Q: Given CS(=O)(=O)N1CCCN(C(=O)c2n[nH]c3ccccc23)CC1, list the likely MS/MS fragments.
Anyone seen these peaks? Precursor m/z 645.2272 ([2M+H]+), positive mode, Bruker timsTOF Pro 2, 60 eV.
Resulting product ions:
205.0633 : 85 <C7H13N2O3S+>, 180.0821 : 51, 179.0869 : 999, 145.0396 : 793 <C8H5N2O+>, 118.0500 : 62
Ion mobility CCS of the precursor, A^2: 233.6
